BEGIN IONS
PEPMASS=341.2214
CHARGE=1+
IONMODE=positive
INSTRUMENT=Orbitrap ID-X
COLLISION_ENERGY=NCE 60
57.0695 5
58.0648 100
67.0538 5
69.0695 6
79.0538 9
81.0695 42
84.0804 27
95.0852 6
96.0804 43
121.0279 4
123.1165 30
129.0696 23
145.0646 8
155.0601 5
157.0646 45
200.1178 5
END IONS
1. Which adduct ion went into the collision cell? [M+H]+
2. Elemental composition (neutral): C21H28N2O2
3. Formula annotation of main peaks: 157.0646 C11H9O+; 96.0804 C6H10N+; 58.0648 C3H8N+
4. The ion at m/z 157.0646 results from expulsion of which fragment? C10H20N2O
5. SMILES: CC1(C)CC(NC(=O)COc2ccc3ccccc3c2)CC(C)(C)N1
